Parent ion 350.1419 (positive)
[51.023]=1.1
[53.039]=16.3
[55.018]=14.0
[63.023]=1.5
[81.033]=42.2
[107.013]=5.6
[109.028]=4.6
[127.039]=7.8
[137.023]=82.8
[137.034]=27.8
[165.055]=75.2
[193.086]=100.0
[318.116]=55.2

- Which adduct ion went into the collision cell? [M+H]+
- Neutral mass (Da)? 349.1348
- Molecular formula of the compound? C18H23NO4S
- Which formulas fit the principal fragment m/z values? 318.116 C17H20NO3S+, 193.086 C11H13O3+, 165.055 C9H9O3+
- Please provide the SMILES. CCOc1ccc(C(=O)NCC(OC)c2ccsc2)cc1OCC
- MS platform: Orbitrap ID-X, MSn scans merged into one pseudo-MS2
- CE: merged NCE 15/20/40/60
